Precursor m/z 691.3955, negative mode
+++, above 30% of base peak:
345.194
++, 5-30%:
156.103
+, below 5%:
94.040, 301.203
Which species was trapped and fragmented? [2M-H]-. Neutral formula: C18H26N4O3. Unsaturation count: 8. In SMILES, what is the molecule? C1CC(C(=O)N2CCCCC2CCC(=O)O)CCN1c1cnccn1. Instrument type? Bruker timsTOF Pro 2. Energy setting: stepped 20/40/60 eV. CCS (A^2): 261.2.
